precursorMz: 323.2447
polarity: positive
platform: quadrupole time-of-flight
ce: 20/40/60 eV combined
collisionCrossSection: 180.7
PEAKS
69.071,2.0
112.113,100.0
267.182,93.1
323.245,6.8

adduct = [M+H]+
formula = C17H30N4O2
precursor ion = C17H31N4O2+
smiles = CC1CC(NCc2c(C(=O)OC(C)(C)C)cnn2C)CCN1C
name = tert-butyl 5-{[(1,2-dimethylpiperidin-4-yl)amino]methyl}-1-methyl-1H-pyrazole-4-carboxylate
